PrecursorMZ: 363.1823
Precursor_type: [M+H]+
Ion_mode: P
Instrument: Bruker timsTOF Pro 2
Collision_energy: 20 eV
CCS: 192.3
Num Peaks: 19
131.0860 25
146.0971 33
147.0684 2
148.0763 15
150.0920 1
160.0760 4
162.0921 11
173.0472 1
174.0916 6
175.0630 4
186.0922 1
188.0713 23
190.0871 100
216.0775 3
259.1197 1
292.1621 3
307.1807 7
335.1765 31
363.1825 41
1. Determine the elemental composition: C21H22N4O2
2. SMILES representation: COc1ccc(-n2nnc(C(=O)N3Cc4ccccc4CC3C)c2C)cc1
